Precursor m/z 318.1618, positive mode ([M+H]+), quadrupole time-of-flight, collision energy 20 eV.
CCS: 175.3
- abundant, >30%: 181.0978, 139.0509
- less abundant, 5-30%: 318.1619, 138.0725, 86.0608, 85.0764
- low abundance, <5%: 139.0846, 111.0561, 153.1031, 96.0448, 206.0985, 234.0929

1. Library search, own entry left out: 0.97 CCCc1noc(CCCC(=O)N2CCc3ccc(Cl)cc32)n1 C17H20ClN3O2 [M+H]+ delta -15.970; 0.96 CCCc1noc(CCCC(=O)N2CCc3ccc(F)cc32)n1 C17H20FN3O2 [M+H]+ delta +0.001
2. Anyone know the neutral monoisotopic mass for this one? 317.1540
3. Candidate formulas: C18H24NO2P (+0.2 ppm), C12H23F4N3S (-1.1 ppm), C17H20FN3O2 (+1.8 ppm), C9H25ClFN7S (-6.1 ppm), C10H25F2N5S2 (+8.1 ppm); 29 CHNOPSFCl formulas within 10 ppm
4. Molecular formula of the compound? C17H20FN3O2
5. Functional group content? amide; benzene ring; aryl fluoride
6. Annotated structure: CCCc1noc(CCCC(=O)N2CCc3c(F)cccc32)n1
7. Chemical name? 1-(4-fluoro-2,3-dihydro-1H-indol-1-yl)-4-(3-propyl-1,2,4-oxadiazol-5-yl)butan-1-one
